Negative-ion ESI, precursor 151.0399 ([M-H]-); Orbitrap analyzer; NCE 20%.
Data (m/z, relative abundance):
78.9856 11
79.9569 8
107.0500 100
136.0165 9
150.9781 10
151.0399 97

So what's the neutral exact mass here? 152.0473
Write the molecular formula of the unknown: C8H8O3
For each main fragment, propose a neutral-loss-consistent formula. 107.0500 C7H7O-
Which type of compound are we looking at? Benzenoids > Benzene and substituted derivatives
Groups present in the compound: carboxylic acid; alcohol; benzene ring
What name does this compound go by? mandelic acid
Structural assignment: O=C(O)C(O)c1ccccc1
From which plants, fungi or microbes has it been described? Pisolithus tinctorius, Pisolithus arhizus, Prunus zippeliana and others
